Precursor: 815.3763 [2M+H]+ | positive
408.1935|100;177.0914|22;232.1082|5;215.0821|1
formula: C23H25N3O4
groups: amide; benzene ring; pyrimidine
smiles: Cc1cccc2c(=O)n(CCC(=O)NC(C)(C)c3ccc4c(c3)OCCO4)cnc12
instrument: Bruker timsTOF Pro 2
collision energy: stepped 20/40/60 eV
ccs: 264.4
